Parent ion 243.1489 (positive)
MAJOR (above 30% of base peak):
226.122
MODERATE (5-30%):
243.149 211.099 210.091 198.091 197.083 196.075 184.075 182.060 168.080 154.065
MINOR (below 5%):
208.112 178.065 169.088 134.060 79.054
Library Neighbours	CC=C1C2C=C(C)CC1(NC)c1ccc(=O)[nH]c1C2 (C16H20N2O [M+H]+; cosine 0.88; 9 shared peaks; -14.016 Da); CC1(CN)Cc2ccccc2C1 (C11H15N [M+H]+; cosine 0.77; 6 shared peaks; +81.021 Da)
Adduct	[M+H]+
Formula	C15H18N2O
Neutral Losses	H3N (ammonia) to 226.122
Class	Organoheterocyclic compounds > Quinolines and derivatives > Quinolones and derivatives
Np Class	Alkaloids; Pseudoalkaloids
Name	Huperzine A
Smiles	CC=C1C2C=C(C)CC1(N)c1ccc(=O)[nH]c1C2
Main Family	Lycopodiaceae
Instrument	Orbitrap ID-X
Collision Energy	NCE 20/30/60 merged
